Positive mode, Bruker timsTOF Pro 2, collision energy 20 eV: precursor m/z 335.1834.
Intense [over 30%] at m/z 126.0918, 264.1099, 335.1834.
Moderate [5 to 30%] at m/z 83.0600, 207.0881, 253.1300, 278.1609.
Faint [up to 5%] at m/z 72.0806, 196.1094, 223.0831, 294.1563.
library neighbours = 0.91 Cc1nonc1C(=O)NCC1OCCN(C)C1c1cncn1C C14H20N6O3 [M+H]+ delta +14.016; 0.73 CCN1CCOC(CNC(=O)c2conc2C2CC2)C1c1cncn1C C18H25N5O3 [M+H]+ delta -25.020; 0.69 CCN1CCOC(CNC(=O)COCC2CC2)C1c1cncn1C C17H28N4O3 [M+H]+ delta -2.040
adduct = [M+H]+
formula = C15H22N6O3
fragments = 264.1099 C11H14N5O3+; 253.1300 C11H17N4O3+; 207.0881 C9H11N4O2+; 126.0918 C7H12NO+; 83.0600 C4H7N2+
rdbe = 8
groups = amide, tertiary amine, morpholine, imidazole
smiles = CCN1CCOC(CNC(=O)c2nonc2C)C1c1cncn1C
